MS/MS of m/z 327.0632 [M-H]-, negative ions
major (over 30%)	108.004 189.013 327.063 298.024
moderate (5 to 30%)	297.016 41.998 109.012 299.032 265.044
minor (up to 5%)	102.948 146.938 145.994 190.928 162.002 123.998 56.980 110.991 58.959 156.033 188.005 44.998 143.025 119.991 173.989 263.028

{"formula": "C17H16N2OS2", "diagnostic_ions": "41.998 = cyanate", "groups": "amide, thioether, benzene ring, thiazole", "smiles": "CCSc1cccc(C(=O)Nc2ccc3nc(C)sc3c2)c1", "instrument": "Orbitrap ID-X, MSn scans merged into one pseudo-MS2", "collision_energy": "NCE 20/40/45/60 merged"}
